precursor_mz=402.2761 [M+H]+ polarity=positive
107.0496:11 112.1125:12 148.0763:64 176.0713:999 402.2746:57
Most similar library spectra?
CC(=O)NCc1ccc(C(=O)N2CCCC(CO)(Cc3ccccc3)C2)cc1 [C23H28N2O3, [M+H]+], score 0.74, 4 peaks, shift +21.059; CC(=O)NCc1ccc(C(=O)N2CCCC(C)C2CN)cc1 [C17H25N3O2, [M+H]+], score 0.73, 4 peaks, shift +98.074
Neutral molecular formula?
C23H35N3O3
Fragmentation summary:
176.0713 C10H10NO2+; 148.0763 C9H10NO+
Substructures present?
amide, tertiary amine, benzene ring, piperidine, morpholine
Structure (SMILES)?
CC(=O)Nc1cc(C(=O)N2CCC(CCN3CC(C)OC(C)C3)CC2)ccc1C
MS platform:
Bruker timsTOF Pro 2
Collision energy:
40 eV
Collision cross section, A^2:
197.2
